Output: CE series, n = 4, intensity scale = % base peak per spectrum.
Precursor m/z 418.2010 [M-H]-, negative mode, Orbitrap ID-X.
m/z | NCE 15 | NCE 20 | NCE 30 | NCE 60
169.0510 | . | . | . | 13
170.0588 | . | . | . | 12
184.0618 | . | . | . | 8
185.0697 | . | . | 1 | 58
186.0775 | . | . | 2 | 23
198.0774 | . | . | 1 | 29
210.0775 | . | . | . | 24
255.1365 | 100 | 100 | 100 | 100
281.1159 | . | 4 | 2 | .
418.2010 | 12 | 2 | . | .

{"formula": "C22H25N7O2", "smiles": "CCOc1ccccc1NC(=O)N1CCN(c2ccc(Nc3cccnc3)nn2)CC1"}
